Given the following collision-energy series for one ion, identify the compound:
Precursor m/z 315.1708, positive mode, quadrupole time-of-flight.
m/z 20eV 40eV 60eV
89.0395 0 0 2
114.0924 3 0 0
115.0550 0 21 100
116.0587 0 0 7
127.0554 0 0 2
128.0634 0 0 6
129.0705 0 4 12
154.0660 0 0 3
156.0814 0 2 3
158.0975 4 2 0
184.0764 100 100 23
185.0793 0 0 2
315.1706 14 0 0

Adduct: [M+H]+
Formula: C18H22N2O3
Smiles: COC1CC(CO)N(C(=O)c2ccc(-c3ccccc3)n2C)C1
